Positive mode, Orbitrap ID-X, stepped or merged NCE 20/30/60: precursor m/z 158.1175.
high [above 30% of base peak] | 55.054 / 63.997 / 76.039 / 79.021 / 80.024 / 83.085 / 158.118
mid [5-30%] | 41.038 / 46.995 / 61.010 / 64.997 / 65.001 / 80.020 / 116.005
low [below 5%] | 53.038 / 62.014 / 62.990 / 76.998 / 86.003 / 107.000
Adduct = [M+H]+
Formula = C8H15NO2
Name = N-cyclohexylglycine
Smiles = O=C(O)CNC1CCCCC1
